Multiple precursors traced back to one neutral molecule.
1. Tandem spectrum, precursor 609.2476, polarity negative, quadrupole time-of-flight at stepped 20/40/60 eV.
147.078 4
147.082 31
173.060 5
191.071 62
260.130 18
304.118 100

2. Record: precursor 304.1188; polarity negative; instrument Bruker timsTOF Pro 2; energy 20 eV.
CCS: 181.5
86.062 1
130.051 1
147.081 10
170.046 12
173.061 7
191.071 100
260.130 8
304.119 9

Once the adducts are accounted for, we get 305.1274 from 609.2476 as [2M-H]-, 305.1261 from 304.1188 as [M-H]-.
FORMULA	C16H19NO5
FRAGMENTS	from the [2M-H]- precursor, 304.118 C16H18NO5-; 260.130 C15H18NO3-; 173.060 C11H9O2-; 147.082 C10H11O-
SMILES	Cc1cc2c(cc1C)OC(C(=O)N1CCOCC1C(=O)O)C2
